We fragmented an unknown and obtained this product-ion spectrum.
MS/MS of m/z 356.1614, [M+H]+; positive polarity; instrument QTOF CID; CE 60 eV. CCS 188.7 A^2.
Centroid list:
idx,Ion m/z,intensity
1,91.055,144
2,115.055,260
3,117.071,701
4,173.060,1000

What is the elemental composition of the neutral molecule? C19H21N3O4. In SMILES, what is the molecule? n1nc(C)oc1C1CC(OC)CN1C(=O)c1cc2cc(C)c(C)cc2o1.
